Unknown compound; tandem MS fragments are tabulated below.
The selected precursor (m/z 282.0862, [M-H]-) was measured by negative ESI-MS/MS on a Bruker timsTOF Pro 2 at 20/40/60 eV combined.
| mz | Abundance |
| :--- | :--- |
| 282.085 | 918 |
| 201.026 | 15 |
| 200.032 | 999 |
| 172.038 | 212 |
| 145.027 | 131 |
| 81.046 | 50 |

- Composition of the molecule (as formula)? C13H12F3N3O
- Functional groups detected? amide, benzene ring, pyrazole, trifluoromethyl
- Give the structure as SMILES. c1cc(C(F)(F)F)ccc1CNC(=O)c1ccnn1C
